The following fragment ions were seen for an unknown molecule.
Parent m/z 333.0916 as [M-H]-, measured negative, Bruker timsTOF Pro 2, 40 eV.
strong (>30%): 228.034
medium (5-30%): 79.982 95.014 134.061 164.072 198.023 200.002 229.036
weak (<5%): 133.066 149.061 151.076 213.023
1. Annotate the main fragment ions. 228.034 C9H10NO4S-; 200.002 C7H6NO4S-; 79.982 H2NO2S-
2. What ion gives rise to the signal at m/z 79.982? H2NO2S-
3. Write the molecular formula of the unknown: C16H18N2O4S
4. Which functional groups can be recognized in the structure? sulfonamide; benzene ring; pyridine
5. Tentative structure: Cc1cnccc1CNS(=O)(=O)c1ccc2c(c1)OCCCO2
